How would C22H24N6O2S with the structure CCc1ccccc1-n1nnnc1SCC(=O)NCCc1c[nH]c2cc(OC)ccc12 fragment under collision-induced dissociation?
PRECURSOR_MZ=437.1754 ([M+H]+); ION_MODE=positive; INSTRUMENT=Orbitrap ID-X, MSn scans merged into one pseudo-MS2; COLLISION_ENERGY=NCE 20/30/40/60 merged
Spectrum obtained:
130.065 25 (C9H8N+) | 132.044 31 (C8H6NO+) | 147.068 25 (C9H9NO+)
160.076 24 (C10H10NO+) | 174.091 56 (C11H12NO+) | 192.048 100
200.071 33 (C12H10NO2+) | 230.105 83
